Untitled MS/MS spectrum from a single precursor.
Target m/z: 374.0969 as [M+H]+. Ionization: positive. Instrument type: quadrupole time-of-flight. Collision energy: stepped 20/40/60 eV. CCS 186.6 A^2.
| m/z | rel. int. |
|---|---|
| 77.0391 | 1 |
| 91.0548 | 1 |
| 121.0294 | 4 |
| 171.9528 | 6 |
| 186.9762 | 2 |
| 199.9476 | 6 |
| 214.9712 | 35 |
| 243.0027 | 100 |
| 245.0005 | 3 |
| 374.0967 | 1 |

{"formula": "C16H24BrNO4", "smiles": "CCOc1cc(CNCC2(O)CCOCC2)cc(Br)c1OC", "name": "4-({[(3-bromo-5-ethoxy-4-methoxyphenyl)methyl]amino}methyl)oxan-4-ol"}
